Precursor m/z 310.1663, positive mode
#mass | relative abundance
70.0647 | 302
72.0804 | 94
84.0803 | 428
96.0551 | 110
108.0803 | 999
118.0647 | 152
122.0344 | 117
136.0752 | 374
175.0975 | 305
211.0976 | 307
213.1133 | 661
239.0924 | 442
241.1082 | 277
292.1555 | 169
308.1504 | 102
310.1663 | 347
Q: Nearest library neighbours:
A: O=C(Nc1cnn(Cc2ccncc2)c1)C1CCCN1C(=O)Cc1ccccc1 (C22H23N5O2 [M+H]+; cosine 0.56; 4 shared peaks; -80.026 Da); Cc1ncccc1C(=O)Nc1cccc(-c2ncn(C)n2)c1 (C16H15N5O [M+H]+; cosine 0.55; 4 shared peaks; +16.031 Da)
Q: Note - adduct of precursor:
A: [M+H]+
Q: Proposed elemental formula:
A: C17H19N5O
Q: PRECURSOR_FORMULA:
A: C17H20N5O+
Q: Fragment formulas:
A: 239.0924 C13H11N4O+; 213.1133 C12H13N4+; 211.0976 C12H11N4+; 84.0803 C5H10N+; 70.0647 C4H8N+
Q: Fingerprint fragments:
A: 70.0647 = pyrrolinium (proline/pyrrolidine immonium)
Q: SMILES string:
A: Cc1cccc(-c2nc3nc(CN4CCCC4)cc(=O)n3[nH]2)c1
Q: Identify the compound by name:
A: 2-(3-METHYLPHENYL)-5-[(PYRROLIDIN-1-YL)METHYL]-4H,7H-[1,2,4]TRIAZOLO[1,5-A]PYRIMIDIN-7-ONE
Q: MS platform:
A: Orbitrap ID-X
Q: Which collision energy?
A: NCE 45
